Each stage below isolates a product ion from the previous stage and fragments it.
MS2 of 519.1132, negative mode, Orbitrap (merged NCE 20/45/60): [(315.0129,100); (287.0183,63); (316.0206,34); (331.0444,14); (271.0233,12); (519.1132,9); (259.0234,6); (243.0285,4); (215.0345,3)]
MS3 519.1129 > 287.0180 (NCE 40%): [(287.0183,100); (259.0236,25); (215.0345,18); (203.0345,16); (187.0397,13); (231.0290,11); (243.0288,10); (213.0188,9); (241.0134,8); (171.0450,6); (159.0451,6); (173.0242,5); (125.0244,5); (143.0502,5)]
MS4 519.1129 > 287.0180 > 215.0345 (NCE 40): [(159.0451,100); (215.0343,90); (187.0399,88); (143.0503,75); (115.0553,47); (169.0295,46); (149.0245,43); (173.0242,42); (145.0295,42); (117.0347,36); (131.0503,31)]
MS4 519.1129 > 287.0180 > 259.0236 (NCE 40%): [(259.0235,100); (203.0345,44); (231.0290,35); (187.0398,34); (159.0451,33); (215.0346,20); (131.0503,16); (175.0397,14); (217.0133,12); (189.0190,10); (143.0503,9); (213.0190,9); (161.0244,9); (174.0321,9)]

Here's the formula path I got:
C24H23O13- -(C10H16O6)-> C14H7O7- -(C2O3)-> C12H7O4-
C24H23O13- -(C10H16O6)-> C14H7O7- -(CO)-> C13H7O6-
{"adduct": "[M-H]-", "formula": "C24H24O13", "np_class": "Shikimates and Phenylpropanoids > Flavonoids", "smiles": "COc1c(O)cc(-c2oc3cc(O)cc(O)c3c(=O)c2OC2OC(C)C(OC(C)=O)C(O)C2O)cc1O"}
